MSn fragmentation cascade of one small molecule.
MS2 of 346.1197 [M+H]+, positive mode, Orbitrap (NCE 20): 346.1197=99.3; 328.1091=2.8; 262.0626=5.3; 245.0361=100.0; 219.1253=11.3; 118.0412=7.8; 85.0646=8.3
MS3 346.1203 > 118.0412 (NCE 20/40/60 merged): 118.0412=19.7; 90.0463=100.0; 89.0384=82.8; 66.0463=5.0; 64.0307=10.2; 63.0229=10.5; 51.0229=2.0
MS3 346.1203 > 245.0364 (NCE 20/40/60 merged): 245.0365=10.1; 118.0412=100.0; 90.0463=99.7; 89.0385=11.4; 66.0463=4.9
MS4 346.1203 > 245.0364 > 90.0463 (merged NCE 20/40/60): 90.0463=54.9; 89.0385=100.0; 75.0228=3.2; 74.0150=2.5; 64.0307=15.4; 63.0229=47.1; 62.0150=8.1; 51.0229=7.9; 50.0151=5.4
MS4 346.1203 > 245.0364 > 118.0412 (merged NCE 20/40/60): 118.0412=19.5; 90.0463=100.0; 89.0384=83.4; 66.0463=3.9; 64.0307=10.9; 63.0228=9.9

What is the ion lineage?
C19H21ClNO3+ -(C5H11NO)-> C14H10ClO2+ -(C7H4ClO2)-> C7H6+
C19H21ClNO3+ -(C5H11NO)-> C14H10ClO2+ -(C6H4ClO)-> C8H6O+
1. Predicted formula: C19H20ClNO3
2. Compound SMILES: O=C(NCC1CCCO1)c1ccc(COc2ccc(Cl)cc2)cc1
